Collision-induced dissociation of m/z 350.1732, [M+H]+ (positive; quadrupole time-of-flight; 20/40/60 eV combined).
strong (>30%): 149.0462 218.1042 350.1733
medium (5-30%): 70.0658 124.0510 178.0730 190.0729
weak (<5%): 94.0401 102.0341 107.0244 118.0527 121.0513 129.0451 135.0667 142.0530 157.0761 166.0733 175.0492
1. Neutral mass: 349.1651
2. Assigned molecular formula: C18H19N7O
3. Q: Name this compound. 3-[methyl(1-{1-methyl-4-oxo-1H,4H,5H-pyrazolo[3,4-d]pyrimidin-6-yl}pyrrolidin-3-yl)amino]benzonitrile
4. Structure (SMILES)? CN(c1cccc(C#N)c1)C1CCN(c2nc3c(cnn3C)c(=O)[nH]2)C1
